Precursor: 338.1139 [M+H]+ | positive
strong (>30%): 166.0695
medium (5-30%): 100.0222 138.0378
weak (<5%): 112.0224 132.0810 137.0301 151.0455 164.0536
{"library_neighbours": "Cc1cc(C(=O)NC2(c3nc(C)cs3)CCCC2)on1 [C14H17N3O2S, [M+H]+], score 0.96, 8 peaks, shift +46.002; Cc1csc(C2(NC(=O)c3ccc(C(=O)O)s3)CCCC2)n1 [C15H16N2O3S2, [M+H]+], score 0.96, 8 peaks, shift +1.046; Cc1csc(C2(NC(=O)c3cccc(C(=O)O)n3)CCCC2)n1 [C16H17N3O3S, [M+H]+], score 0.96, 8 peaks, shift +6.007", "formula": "C16H17F2N3OS", "smiles": "c1cc(C(=O)NC2(c3nc(C)cs3)CCCC2)cnc1C(F)F", "instrument": "Bruker timsTOF Pro 2", "collision_energy": "40 eV", "ccs": "179.3"}
